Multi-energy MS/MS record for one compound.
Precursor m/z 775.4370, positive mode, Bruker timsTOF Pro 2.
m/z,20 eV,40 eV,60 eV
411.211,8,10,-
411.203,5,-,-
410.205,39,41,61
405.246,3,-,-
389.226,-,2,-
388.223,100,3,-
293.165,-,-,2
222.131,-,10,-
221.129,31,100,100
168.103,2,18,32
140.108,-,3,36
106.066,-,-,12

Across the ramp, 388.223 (C21H30N3O4+) is the base peak at the low end and 221.129 (C12H17N2O2+) at the high end.
Which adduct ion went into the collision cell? [2M+H]+
Top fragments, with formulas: 388.223 C21H30N3O4+; 221.129 C12H17N2O2+; 168.103 C9H14NO2+; 140.108 C8H14NO+; 106.066 C7H8N+
What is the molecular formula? C21H29N3O4
Proposed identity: 2-(cyclopentylformamido)-N-{4-[2-(morpholin-4-yl)-2-oxoethyl]phenyl}propanamide
Inferred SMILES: CC(NC(=O)C1CCCC1)C(=O)Nc1ccc(CC(=O)N2CCOCC2)cc1
